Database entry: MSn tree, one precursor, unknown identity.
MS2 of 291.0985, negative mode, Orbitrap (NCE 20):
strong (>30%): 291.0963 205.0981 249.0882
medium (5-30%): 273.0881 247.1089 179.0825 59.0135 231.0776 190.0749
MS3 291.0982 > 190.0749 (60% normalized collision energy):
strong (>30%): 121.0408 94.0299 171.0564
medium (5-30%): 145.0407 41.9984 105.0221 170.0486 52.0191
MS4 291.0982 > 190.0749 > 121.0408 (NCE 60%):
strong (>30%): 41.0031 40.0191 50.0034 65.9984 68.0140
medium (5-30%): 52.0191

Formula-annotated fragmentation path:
C14H15N2O5- -(C4H5O3)-> C10H10N2O2-
Adduct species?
[M-H]-
State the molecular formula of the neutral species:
C14H16N2O5
Canonical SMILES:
COc1ccc(NC(C)=O)c(NC(=O)C2CC2C(=O)O)c1
